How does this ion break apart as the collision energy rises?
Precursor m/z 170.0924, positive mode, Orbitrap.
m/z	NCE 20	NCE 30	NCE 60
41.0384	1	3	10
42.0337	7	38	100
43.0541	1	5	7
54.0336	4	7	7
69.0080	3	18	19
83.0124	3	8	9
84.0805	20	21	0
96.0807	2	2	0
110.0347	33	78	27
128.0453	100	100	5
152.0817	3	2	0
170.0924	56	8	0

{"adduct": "[M+H]+", "formula": "C7H11N3O2", "smiles": "Cc1c(C(=O)O)nnn1C(C)C"}
